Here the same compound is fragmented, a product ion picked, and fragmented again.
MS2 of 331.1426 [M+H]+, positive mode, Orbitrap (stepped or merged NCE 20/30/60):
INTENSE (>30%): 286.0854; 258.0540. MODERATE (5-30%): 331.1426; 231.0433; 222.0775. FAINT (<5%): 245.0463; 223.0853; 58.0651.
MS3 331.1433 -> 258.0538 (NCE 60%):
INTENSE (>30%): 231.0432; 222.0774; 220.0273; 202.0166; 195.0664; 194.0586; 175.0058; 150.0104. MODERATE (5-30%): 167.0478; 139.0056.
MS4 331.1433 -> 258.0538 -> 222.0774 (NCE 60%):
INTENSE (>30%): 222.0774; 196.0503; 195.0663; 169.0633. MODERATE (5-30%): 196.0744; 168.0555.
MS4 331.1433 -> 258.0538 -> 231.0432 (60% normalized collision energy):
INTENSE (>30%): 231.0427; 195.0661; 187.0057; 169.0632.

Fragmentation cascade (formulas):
C16H20ClN6+ -(C4H11N)-> C12H9ClN5+ -(ClH)-> C12H8N5+
C16H20ClN6+ -(C4H11N)-> C12H9ClN5+ -(CHN)-> C11H8ClN4+
formula	C16H19ClN6
smiles	n1cnc2c(cnn2-c2ccc(Cl)cc2)c1NCCCN(C)C
